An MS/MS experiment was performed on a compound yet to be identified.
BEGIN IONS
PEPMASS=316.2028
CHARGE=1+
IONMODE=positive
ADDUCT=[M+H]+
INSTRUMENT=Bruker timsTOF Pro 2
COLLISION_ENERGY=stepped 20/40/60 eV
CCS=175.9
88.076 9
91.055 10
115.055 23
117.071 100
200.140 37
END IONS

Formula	C18H25N3O2
Smiles	CCCc1nc(CN(CCCO)C2CCc3ccccc32)no1
